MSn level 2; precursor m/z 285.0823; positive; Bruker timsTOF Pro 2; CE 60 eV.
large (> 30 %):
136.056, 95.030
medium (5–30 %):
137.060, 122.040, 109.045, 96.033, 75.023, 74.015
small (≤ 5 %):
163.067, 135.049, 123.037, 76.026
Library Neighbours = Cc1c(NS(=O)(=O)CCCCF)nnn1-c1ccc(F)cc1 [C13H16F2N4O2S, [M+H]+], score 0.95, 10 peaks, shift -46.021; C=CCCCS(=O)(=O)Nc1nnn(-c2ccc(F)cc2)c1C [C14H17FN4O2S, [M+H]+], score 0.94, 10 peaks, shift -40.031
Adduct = [M+H]+
Neutral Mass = 284.0743
Formula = C11H13FN4O2S
Fragments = 109.045 C7H6F+; 95.030 C6H4F+; 75.023 C6H3+
Smiles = CCS(=O)(=O)Nc1nnn(-c2ccc(F)cc2)c1C
Name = N-[1-(4-fluorophenyl)-5-methyl-1H-1,2,3-triazol-4-yl]ethane-1-sulfonamide
